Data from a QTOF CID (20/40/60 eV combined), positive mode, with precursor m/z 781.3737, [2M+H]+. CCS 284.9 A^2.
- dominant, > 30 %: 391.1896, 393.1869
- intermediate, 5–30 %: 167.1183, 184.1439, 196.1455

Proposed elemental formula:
C20H27ClN4O2
Best-matching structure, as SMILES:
O=C(NCCN1CC2CCCCN2C1=O)C1CNCC1c1ccc(Cl)cc1
